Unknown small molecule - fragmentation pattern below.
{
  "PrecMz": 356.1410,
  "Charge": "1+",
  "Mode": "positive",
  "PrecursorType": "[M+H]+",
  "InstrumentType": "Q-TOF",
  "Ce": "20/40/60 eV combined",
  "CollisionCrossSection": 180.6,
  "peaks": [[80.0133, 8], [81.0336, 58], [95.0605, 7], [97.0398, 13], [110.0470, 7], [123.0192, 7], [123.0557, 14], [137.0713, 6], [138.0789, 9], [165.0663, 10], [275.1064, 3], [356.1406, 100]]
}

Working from [M+H]+: M = 356.1410 - 1.0073 = 355.1337 Da.
Tolerance 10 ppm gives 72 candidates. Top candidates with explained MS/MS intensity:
C19H18FN3O3 +1.4 ppm, 100%
C16H19F2N3O4 -1.8 ppm, 100%
C14H22ClN7S -2.4 ppm, 100%
C11H17N9O5 -4.3 ppm, 100%
C22H17N3O2 +4.6 ppm, 100%
Same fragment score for C19H18FN3O3 and C11H17N9O5; reported formula C19H18FN3O3 (error +1.4 ppm, RDBE 12).
Peak-by-peak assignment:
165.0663 C8H9N2O2+, loss of C11H10FNO
138.0789 C7H10N2O+, loss of C12H9FNO2
123.0557 C6H7N2O+, loss of C13H12FNO2
123.0192 C5H3N2O2+, loss of C14H16FNO
110.0470 C5H6N2O+, loss of C14H13FNO2
97.0398 C4H5N2O+, loss of C15H14FNO2
95.0605 C5H7N2+, loss of C14H12FNO3
81.0336 C5H5O+, loss of C14H14FN3O2
80.0133 C4H2NO+, loss of C15H17FN2O2
Candidate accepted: CCCn1nc(C(=O)N(Cc2ccco2)c2ccccc2F)ccc1=O, C19H18FN3O3.
Positional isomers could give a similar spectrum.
